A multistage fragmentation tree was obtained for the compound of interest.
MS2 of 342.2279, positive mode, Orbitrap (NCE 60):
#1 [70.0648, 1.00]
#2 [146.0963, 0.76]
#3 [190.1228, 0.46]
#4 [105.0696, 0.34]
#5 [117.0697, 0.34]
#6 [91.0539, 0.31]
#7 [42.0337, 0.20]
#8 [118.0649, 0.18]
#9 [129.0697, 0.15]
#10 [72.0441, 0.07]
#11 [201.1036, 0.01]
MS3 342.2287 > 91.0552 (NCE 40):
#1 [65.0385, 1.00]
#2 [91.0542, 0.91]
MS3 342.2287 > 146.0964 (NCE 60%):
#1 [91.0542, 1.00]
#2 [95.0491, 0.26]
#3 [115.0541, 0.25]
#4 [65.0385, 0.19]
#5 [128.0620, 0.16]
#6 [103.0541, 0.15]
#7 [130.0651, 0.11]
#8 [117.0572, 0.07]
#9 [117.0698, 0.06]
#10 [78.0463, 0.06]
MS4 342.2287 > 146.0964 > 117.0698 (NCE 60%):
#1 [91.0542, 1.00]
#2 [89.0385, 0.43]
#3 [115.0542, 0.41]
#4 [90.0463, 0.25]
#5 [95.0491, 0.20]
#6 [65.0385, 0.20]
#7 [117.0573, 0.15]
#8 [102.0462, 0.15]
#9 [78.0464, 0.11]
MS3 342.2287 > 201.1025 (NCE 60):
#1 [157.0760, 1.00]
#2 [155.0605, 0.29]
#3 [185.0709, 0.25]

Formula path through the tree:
C19H28N5O+ -(C12H21N5O)-> C7H7+
C19H28N5O+ -(C9H16N4O)-> C10H12N+ -(CH3N)-> C9H9+
- Identify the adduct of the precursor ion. [M+H]+
- what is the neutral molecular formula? C19H27N5O
- Deduced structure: CC(c1nnnn1C1CCCCC1)N1CCOC(c2ccccc2)C1
- Which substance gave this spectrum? 4-[1-(1-cyclohexyl-1H-1,2,3,4-tetrazol-5-yl)ethyl]-2-phenylmorpholine
